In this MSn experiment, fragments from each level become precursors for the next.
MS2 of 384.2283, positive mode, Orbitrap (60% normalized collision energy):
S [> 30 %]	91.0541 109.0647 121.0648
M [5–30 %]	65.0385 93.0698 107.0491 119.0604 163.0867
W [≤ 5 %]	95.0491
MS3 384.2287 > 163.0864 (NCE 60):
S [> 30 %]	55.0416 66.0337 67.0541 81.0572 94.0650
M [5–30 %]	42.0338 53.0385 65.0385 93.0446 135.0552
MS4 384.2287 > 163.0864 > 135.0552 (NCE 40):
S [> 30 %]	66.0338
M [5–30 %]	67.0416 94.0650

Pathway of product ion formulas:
C22H30N3O3+ -(C13H19NO2)-> C9H11N2O+ -(C2H4)-> C7H7N2O+
Adduct: [M+H]+
Formula: C22H29N3O3
Smiles: COc1ccccc1CN(CC1CCCO1)C(=O)c1c2c(nn1C)CCCC2
